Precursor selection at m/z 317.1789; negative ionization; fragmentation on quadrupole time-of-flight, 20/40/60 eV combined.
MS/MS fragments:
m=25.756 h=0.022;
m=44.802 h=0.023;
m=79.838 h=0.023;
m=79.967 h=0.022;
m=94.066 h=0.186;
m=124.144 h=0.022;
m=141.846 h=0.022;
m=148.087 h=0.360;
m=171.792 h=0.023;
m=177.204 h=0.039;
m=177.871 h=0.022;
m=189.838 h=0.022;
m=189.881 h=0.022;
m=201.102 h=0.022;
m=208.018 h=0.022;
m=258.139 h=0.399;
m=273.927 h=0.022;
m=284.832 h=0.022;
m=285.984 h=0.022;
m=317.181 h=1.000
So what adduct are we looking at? [M-H]-
Q: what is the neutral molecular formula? C17H23FN4O
Report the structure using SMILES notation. CC(C)(C)c1nc(CN2CCOC(c3cccc(F)c3)C2)n[nH]1
